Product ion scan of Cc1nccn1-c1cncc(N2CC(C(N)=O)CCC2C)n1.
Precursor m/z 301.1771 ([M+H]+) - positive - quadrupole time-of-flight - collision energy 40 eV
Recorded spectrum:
256.1562 (999) <C14H18N5+>
301.1775 (851) <C15H21N6O+>
188.0933 (802) <C9H10N5+>
81.0697 (589) <C6H9+>
202.1083 (396) <C10H12N5+>
214.1086 (327) <C11H12N5+>
109.0652 (276) <C7H9O+>
216.1249 (259) <C11H14N5+>
79.0538 (216) <C6H7+>
176.0936 (212) <C8H10N5+>
126.0914 (181) <C7H12NO+>
123.0668 (167)
284.1502 (162) <C15H18N5O+>
219.1235 (155) <C11H15N4O+>
192.1142 (151)
177.0765 (119) <C8H9N4O+>
174.1038 (119) <C10H12N3+>
108.0563 (112) <C5H6N3+>
200.0935 (110) <C10H10N5+>
CCS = 173.9
